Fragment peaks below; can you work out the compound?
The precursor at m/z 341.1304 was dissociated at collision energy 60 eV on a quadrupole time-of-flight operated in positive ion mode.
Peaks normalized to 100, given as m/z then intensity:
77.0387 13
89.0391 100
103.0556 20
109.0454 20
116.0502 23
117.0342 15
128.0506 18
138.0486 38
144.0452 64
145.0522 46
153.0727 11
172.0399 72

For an [M+H]+ ion, the uncharged species has mass 341.1304 - 1.0073 = 340.1231 Da.
The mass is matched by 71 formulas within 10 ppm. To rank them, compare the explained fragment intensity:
C12H17FN8OS +0.3 ppm, 100%
C16H18F2N2O4 -1.0 ppm, 100%
C19H17FN2O3 +2.4 ppm, 100%
C19H20N2O2S -4.2 ppm, 100%
C14H18ClFN6O +4.9 ppm, 100%
Peak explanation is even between C19H17FN2O3 and C16H18F2N2O4. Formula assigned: C19H17FN2O3 (+2.4 ppm, RDBE 12).
The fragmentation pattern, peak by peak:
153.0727 C9H10FO+, loss of C10H8N2O2
145.0522 C9H7NO+, loss of C10H11FNO2
138.0486 C8H7FO+, loss of C11H11N2O2
109.0454 C7H6F+, loss of C12H12N2O3; fluorobenzyl
89.0391 C7H5+, loss of C12H13FN2O3
77.0387 C6H5+, loss of C13H13FN2O3; phenyl
Interpreted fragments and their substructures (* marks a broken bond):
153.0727 *CCc1ccc(F)c(OC)c1
145.0522 *c1c[nH]c(=O)c2ccccc12
138.0486 *Cc1ccc(F)c(OC)c1
109.0454 *Cc1ccc(F)c(*)c1
Formula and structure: C19H17FN2O3; COc1cc(CCNC(=O)c2c[nH]c(=O)c3ccccc23)ccc1F
